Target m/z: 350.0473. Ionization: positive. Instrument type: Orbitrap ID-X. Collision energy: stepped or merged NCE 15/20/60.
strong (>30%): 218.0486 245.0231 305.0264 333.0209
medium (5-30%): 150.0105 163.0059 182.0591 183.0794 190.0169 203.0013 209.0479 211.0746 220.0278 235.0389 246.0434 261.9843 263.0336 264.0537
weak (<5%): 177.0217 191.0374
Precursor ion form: [M+H]+. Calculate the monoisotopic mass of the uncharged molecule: 349.0400. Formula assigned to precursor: C14H13ClN5O2S+. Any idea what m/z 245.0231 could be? C11H6ClN4O+. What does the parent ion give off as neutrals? H3N (ammonia) to 333.0209; CH3NO (formamide (or NH3 + CO)) to 305.0264. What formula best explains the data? C14H12ClN5O2S. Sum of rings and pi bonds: 11. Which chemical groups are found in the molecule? amide; thioether; benzene ring; pyrazole; pyrimidine; aryl chloride. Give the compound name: HS38. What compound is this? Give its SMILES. CC(Sc1nc2c(cnn2-c2cccc(Cl)c2)c(=O)[nH]1)C(N)=O.
